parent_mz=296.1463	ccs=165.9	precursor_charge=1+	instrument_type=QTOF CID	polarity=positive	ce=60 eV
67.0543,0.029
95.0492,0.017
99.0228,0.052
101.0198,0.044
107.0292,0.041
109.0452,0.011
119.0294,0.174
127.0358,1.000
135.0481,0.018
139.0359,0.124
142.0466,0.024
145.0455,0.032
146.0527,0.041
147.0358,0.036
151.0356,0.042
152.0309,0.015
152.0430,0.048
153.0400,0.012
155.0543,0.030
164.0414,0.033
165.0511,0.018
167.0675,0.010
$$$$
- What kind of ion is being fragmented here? [M+H]+
- Formula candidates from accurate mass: C11H17N7O3 (-0.9 ppm), C16H19F2NO2 (+2.2 ppm), C16H22FNOS (-5.4 ppm), C9H22N5O4P (-6.5 ppm); 22 CHNOPSFCl formulas within 10 ppm
- What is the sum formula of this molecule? C16H19F2NO2
- Groups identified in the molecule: amide, alcohol, benzene ring, aryl fluoride
- Enter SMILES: O=C(NCC1(c2ccc(F)cc2F)CC1)C1(O)CCCC1
